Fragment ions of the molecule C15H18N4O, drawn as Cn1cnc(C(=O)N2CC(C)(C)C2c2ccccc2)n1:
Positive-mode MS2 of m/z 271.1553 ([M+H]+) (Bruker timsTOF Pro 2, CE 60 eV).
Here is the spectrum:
S, above 30% of base peak: 110.0353 [C4H4N3O+]
M, 5-30%: 77.0393 [C6H5+] 83.0243
W, below 5%: 79.0544 [C6H7+] 91.0548 [C7H7+] 103.0546 [C8H7+] 105.0701 115.0545 [C9H7+]
